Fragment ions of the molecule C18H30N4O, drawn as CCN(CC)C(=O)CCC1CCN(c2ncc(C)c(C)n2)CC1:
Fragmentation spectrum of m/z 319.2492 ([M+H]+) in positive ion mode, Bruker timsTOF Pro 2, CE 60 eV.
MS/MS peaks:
80.050 (int. 17) [C5H6N+] 94.065 (int. 11) [C6H8N+] 107.061 (int. 44) [C6H7N2+] 109.077 (int. 5) [C6H9N2+] 124.088 (int. 12) [C6H10N3+] 125.072 (int. 4) 134.072 (int. 3) [C7H8N3+] 136.088 (int. 100) [C7H10N3+] 148.088 (int. 6) [C8H10N3+] 150.103 (int. 14) [C8H12N3+] 162.104 (int. 26) [C9H12N3+] 174.103 (int. 4) [C10H12N3+] 186.103 (int. 3) [C11H12N3+] 188.120 (int. 7) [C11H14N3+] 200.119 (int. 5) [C12H14N3+] 202.135 (int. 5) [C12H16N3+]
